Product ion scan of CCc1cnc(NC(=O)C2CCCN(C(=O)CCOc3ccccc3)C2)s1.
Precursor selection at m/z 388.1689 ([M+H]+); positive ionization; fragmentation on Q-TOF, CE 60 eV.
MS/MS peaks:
strong (>30%): 84.0817 112.0763 129.0488
medium (5-30%): 77.0395 79.0551 87.0272 102.0379 107.0498 114.0251 141.0489 155.0281
weak (<5%): 124.0761
Ion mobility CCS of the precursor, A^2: 179.7
